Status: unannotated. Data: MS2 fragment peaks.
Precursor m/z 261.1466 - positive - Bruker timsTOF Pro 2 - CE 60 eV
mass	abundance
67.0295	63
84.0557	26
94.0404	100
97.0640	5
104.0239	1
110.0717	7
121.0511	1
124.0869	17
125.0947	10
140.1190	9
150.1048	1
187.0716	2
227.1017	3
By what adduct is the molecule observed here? [M+H]+
What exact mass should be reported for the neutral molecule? 260.1386
Identify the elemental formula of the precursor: C12H17N6O+
Exercise: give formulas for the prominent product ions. 140.1190 C7H14N3+, 124.0869 C6H10N3+, 94.0404 C4H4N3+, 84.0557 C3H6N3+, 67.0295 C3H3N2+
Identify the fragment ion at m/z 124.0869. C6H10N3+
Precursor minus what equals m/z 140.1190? C5H3N3O
Elemental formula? C12H16N6O
Unsaturation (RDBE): 8
Substructure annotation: amide; aniline nitrogen; pyrazole
Identify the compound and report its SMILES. CC(C)(C)c1cc(NC(=O)c2nccnc2N)[nH]n1
Any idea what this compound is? 3-amino-N-(3-tert-butyl-1H-pyrazol-5-yl)pyrazine-2-carboxamide
